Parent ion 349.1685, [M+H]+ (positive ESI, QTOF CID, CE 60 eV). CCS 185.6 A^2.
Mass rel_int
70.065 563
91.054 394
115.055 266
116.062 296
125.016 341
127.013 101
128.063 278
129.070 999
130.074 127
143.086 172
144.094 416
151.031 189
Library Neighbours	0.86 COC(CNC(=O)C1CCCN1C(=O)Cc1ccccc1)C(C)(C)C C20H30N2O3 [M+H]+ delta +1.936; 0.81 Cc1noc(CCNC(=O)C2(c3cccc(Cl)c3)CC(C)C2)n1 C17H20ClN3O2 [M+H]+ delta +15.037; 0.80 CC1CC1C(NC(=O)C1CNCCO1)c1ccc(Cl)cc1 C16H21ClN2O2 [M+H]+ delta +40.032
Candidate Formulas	C19H25ClN2O2 (+2.2 ppm), C13H26F2O8 (+4.7 ppm), C14H25FN4O3S (-5.5 ppm), C10H18F2N10O2 (+8.6 ppm); 59 CHNOPSFCl formulas within 10 ppm
Formula	C19H25ClN2O2
Groups	amide; lactam; benzene ring; aryl chloride
Name	1-(3-chlorophenyl)-3-methyl-N-[(1-methyl-2-oxopiperidin-4-yl)methyl]cyclobutane-1-carboxamide
Smiles	CC1CC(C(=O)NCC2CCN(C)C(=O)C2)(c2cccc(Cl)c2)C1
